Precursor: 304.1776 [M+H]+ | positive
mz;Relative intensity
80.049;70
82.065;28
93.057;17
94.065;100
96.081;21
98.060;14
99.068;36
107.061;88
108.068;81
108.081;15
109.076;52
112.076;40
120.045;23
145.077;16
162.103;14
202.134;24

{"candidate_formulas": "C15H21N5O2 (+2.6 ppm), C14H26ClN3O2 (-3.4 ppm), C15H29NOS2 (+4.2 ppm), C10H21F4N5O (+6.9 ppm); 14 CHNOPSFCl formulas within 10 ppm", "formula": "C15H21N5O2", "fragments": "109.076 C6H9N2+, 108.068 C6H8N2+, 107.061 C6H7N2+, 94.065 C6H8N+, 80.049 C5H6N+", "smiles": "OC1(Cc2nc(C)no2)CCCN(Cc2ncc(C)cn2)C1", "instrument": "Bruker timsTOF Pro 2", "collision_energy": "60 eV", "ccs": "171.7"}
